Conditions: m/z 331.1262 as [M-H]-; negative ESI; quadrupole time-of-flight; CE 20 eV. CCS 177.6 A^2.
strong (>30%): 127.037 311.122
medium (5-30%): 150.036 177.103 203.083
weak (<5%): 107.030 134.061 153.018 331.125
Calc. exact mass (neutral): 332.1336. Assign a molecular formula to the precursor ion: C18H17F2N2O2-. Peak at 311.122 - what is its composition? C18H16FN2O2-. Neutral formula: C18H18F2N2O2. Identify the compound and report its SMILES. Cc1cccc(C(=O)NCCNC(=O)Cc2cc(F)ccc2F)c1.
